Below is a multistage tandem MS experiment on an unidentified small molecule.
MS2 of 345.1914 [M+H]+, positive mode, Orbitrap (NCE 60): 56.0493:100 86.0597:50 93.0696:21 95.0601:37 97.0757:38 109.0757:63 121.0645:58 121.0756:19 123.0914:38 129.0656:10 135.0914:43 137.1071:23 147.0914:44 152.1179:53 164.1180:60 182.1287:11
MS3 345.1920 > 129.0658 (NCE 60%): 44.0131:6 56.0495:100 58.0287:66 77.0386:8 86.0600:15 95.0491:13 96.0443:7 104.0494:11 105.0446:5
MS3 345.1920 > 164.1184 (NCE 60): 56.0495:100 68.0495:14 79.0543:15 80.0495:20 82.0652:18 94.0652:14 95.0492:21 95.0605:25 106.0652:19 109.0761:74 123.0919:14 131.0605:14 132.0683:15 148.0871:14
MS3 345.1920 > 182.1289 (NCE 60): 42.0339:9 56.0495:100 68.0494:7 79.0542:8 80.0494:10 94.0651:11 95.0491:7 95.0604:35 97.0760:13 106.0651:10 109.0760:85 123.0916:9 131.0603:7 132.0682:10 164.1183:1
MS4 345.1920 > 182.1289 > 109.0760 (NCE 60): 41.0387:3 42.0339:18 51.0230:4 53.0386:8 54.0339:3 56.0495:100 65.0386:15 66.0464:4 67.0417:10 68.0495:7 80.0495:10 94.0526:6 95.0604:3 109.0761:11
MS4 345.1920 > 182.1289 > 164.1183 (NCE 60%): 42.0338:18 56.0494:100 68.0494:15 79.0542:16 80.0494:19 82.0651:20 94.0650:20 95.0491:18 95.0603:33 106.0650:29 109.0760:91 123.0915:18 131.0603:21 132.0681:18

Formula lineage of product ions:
C18H25N4O3+ -(C13H16N2O)-> C5H9N2O2+
C18H25N4O3+ -(C9H11NO3)-> C9H14N3+
C18H25N4O3+ -(C9H9NO2)-> C9H16N3O+ -(C3H7NO)-> C6H9N2+
C18H25N4O3+ -(C9H9NO2)-> C9H16N3O+ -(H2O)-> C9H14N3+
FORMULA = C18H24N4O3
SMILES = Cc1c(C2OCCC2NC(=O)NC(C)c2cccc(O)c2)cnn1C
